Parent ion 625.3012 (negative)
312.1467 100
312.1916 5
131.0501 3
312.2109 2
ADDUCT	[2M-H]-
FORMULA	C16H19N5O2
PRECURSOR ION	C32H37N10O4-
SMILES	CCN(CC(C)c1nn[nH]n1)C(=O)c1cc2cccc(C)c2o1
INSTRUMENT	Bruker timsTOF Pro 2
COLLISION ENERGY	stepped 20/40/60 eV
CCS	288.3
